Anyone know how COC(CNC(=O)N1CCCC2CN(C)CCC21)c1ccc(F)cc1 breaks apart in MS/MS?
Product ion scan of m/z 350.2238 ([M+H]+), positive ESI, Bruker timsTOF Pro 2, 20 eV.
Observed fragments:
155.155 (5)[C9H19N2+] 181.134 (41)
318.199 (55)[C18H25FN3O+] 350.225 (100)[C19H29FN3O2+]
Collision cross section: 181.3
